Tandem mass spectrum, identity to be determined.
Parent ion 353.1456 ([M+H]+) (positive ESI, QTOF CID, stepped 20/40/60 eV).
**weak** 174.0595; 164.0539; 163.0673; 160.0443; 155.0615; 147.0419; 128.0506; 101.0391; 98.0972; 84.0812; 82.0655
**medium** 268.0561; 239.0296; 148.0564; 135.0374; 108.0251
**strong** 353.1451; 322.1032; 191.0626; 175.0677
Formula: C16H21FN4O2S
Groups: secondary amine; sulfonamide; benzene ring; pyrrolidine; pyrazole; aryl fluoride
Smiles: CNCC1CCCN1S(=O)(=O)c1ccc(-n2cc(C)cn2)c(F)c1
